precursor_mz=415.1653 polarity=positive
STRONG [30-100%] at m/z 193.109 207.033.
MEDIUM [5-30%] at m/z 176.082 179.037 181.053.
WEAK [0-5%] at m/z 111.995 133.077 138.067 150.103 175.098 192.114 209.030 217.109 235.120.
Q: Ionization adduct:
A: [M+H]+
Q: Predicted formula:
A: C20H23ClN6O2
Q: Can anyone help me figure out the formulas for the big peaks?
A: 207.033 C10H8ClN2O+; 193.109 C9H13N4O+; 181.053 C9H10ClN2+; 179.037 C9H8ClN2+; 176.082 C9H10N3O+
Q: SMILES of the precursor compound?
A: CCc1nc2ccc(Cl)cn2c1C(=O)N1CCCC(c2n[nH]cc2NC(C)=O)C1
Q: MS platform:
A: Bruker timsTOF Pro 2
Q: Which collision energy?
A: 40 eV
Q: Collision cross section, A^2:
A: 188.9
